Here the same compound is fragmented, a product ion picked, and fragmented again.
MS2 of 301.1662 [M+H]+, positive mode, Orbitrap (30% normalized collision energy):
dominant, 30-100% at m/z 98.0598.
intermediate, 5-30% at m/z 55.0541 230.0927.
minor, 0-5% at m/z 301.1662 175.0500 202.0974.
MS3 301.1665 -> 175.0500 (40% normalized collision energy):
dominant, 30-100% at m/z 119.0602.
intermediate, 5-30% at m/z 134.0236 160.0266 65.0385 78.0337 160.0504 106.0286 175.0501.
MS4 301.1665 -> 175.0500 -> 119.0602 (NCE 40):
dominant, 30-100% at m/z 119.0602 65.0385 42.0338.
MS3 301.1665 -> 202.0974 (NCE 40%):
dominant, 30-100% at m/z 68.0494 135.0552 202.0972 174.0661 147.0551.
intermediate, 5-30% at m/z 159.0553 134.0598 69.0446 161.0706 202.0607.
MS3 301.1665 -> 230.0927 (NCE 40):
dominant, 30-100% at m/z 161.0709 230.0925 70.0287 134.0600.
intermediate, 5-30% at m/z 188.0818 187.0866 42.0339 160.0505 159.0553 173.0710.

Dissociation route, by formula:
C16H21N4O2+ -(C5H9NO)-> C11H12N3O+
C16H21N4O2+ -(C4H9N)-> C12H12N3O2+
formula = C16H20N4O2
smiles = O=C(N1CCCC1)N1CCN(c2nc3ccccc3o2)CC1
